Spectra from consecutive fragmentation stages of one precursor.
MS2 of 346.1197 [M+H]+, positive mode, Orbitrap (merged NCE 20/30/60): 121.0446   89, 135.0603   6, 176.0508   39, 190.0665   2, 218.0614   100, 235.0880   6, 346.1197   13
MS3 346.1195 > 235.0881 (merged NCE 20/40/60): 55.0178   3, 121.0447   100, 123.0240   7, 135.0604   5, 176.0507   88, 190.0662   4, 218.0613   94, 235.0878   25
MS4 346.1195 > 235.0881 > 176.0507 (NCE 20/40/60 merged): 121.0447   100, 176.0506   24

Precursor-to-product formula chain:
C17H17FN3O4+ -(C5H5NO2)-> C12H12FN2O2+ -(C2H5NO)-> C10H7FNO+
FORMULA	C17H16FN3O4
SMILES	O=C1CCC(NC(=O)CCc2ncc(-c3ccc(F)cc3)o2)C(=O)N1
